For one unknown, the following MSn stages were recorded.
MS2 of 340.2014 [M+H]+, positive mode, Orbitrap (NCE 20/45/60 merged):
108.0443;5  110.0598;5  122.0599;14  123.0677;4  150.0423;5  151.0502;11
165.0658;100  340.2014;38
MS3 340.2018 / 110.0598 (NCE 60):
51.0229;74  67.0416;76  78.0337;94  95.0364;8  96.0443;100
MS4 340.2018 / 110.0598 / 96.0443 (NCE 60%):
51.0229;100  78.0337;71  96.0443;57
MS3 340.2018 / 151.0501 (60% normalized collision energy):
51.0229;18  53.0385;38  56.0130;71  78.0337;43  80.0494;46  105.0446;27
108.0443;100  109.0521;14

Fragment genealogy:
C20H26N3O2+, minus C14H18N2O gives C6H8NO+, minus CH2 gives C5H6NO+
C20H26N3O2+, minus C13H19N gives C7H7N2O2+
Write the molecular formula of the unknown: C20H25N3O2
Suggested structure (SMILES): COc1ccc(CNC(=O)NC2CCC(c3ccccc3)CC2)cn1
